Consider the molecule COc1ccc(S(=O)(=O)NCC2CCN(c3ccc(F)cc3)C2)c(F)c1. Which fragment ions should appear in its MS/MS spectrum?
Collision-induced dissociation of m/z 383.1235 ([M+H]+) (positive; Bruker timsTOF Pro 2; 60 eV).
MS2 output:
176.0877 100
162.0719 42
122.0405 39
141.0352 32
123.0475 23
148.0564 21
95.0292 20
124.0559 18
110.0166 10
161.0638 8
113.0399 6
125.0398 6
111.0481 5
136.0566 5
77.0385 5
150.0717 5
CCS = 184.3
